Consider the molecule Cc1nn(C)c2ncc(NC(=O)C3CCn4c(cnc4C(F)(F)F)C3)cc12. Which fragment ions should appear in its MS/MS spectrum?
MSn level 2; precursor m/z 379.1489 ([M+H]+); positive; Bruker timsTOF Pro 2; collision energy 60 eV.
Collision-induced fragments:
- > 30 %: 149.0330 [C5H4F3N2+] / 134.0723 / 189.0645 [C8H8F3N2+] / 161.0832 / 77.0390 / 169.0581 / 94.0658 / 129.0269 / 172.0379 [C8H5F3N+]
- 5–30 %: 102.0160 / 163.0991 / 142.0474
CCS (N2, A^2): 192.4
